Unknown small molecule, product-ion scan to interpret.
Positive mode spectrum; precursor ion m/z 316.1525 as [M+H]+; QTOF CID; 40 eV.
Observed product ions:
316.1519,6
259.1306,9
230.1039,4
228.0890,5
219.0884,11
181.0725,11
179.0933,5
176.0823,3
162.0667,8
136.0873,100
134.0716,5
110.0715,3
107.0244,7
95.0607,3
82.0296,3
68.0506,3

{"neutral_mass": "315.1444", "precursor_ion": "C14H18N7O2+", "fragments": "219.0884 C10H11N4O2+, 181.0725 C7H9N4O2+, 136.0873 C7H10N3+", "formula": "C14H17N7O2", "rdbe": "10", "groups": "nitrile, pyrimidine", "smiles": "Cc1nc2n(n1)CC(Nc1c(C#N)c(=O)n(C)c(=O)n1C)CC2"}
